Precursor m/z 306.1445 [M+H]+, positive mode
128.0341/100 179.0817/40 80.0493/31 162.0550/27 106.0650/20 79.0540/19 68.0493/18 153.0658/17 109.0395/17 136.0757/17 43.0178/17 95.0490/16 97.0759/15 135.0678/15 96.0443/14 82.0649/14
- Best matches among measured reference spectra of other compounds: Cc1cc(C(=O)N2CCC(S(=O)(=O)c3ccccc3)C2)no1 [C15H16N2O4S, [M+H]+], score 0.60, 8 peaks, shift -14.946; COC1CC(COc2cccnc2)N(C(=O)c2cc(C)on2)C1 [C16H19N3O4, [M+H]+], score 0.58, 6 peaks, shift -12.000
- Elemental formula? C15H19N3O4
- Fragment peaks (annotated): 179.0817 C9H11N2O2+, 162.0550 C9H8NO2+, 153.0658 C7H9N2O2+, 109.0395 C5H5N2O+, 106.0650 C7H8N+, 80.0493 C5H6N+, 79.0540 C6H7+, 68.0493 C4H6N+
- If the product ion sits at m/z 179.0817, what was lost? C6H9NO2
- Structure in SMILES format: Cc1cc(C(=O)N2CCN(CC(O)c3ccco3)CC2)no1
- Instrument: Orbitrap ID-X
- CE: NCE 60
